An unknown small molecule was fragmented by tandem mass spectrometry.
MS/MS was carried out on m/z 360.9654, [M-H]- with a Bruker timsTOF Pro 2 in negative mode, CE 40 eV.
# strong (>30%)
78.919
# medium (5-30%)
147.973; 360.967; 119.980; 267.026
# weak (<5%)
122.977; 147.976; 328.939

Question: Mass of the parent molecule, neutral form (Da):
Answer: 361.9725
Question: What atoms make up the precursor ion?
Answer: C15H10BrN2O2S-
Question: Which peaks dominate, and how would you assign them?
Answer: 267.026 C14H7N2O2S-; 119.980 C5N2S-; 78.919 Br-
Question: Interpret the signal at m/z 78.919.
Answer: Br-
Question: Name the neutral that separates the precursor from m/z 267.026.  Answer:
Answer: CH3Br
Question: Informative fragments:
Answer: 78.919 = bromide
Question: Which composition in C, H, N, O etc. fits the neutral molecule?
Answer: C15H11BrN2O2S
Question: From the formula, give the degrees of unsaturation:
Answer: 11
Question: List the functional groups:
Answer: methoxy, benzene ring, thiophene, pyrimidine, aryl bromide
Question: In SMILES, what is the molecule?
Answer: COc1ccccc1C=Cc1nc2sc(Br)cc2c(=O)[nH]1
